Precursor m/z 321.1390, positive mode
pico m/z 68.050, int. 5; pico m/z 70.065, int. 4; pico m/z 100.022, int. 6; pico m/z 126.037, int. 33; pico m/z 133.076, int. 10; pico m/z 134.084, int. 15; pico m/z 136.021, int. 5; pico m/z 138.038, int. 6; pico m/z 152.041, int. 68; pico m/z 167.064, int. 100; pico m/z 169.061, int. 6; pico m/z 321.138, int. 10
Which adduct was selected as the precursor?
[M+H]+
What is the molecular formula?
C15H20N4O2S
Annotated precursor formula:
C15H21N4O2S+
Q: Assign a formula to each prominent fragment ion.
167.064 C8H11N2S+, 152.041 C7H8N2S+, 138.038 C7H8NS+
Compound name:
5-cyclopropyl-3-({2-[cyclopropyl(methyl)amino]-1,3-thiazol-4-yl}methyl)-5-methylimidazolidine-2,4-dione
Connectivity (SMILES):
CN(c1nc(CN2C(=O)NC(C)(C3CC3)C2=O)cs1)C1CC1
Instrument:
Bruker timsTOF Pro 2
CE:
40 eV
Collision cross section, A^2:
173.2
